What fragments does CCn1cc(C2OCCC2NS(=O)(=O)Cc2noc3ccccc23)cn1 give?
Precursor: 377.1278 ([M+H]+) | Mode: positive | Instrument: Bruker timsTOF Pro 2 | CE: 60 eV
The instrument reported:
ProductMz	Abundance	label
77.0385	0.60	C6H5+
80.0495	0.40	C5H6N+
81.0447	0.40	C4H5N2+
107.0605	0.90	C6H7N2+
109.0764	0.63	C6H9N2+
122.0716	0.30	C6H8N3+
133.0761	0.36	C8H9N2+
150.1031	1.00	C8H12N3+
